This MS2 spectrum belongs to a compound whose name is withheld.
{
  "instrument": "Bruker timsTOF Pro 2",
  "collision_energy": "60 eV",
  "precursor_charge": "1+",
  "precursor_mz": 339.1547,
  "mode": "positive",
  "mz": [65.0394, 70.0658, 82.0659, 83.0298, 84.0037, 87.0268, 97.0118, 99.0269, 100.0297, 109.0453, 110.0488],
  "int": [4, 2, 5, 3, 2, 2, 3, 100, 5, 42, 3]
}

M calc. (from [M+H]+): 339.1547 - 1.0073 = 338.1474 Da
52 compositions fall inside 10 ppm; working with C17H23FN2O2S (+2.9 ppm; RDBE 7).
So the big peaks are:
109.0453 C7H6F+, loss of C10H18N2O2S; fluorobenzyl
82.0659 C5H8N+, loss of C12H16FNO2S
Observed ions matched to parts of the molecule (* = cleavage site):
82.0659 *NCC1(*)CCC1
Hence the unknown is O=C(NCC1(O)CCSC1)NCC1(c2ccc(F)cc2)CCC1, corresponding to C17H23FN2O2S.
